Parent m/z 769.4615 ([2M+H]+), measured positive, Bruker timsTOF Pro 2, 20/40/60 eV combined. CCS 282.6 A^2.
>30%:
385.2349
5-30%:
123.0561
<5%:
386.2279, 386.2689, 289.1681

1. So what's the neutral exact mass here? 384.2274
2. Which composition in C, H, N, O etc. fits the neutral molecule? C20H28N6O2
3. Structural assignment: Cc1nn(C)cc1C(=O)N1CC(CNC(=O)C2(C)CC2)C(c2cncn2C)C1
